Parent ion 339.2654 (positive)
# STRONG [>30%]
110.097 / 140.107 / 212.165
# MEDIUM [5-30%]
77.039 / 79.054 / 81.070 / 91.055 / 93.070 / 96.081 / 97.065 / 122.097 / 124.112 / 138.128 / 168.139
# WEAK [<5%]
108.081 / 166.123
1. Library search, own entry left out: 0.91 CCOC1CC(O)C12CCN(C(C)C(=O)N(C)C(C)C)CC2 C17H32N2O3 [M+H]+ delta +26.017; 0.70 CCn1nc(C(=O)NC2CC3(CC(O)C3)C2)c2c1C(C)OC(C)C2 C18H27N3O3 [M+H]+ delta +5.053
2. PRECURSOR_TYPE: [M+H]+
3. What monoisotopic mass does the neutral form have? 338.2569
4. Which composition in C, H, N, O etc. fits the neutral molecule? C19H34N2O3
5. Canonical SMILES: CCOC1CC(O)C12CCN(C(C)C(=O)N1CCCCCC1)CC2
6. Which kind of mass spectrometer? Bruker timsTOF Pro 2
7. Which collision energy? 60 eV
8. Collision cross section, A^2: 186.8
